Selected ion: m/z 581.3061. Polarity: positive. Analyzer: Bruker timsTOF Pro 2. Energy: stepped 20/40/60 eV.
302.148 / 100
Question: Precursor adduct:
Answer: [2M+Na]+
Question: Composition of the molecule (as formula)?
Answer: C14H21N3O3
